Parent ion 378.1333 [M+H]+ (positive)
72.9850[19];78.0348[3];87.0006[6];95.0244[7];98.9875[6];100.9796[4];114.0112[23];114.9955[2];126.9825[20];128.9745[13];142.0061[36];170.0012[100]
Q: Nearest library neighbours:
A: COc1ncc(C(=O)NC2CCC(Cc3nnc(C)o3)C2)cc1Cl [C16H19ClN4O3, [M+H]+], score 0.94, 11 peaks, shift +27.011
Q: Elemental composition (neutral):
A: C17H20ClN5O3
Q: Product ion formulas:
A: 170.0012 C7H5ClNO2+; 142.0061 C6H5ClNO+; 114.0112 C5H5ClN+; 98.9875 C4H2ClN+; 95.0244 C4H3N2O+
Q: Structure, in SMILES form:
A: CNC(=O)c1ccn(C2CCCN(C(=O)c3cnc(OC)c(Cl)c3)C2)n1
Q: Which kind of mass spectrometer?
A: Bruker timsTOF Pro 2
Q: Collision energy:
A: 60 eV
Q: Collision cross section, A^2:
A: 190.5
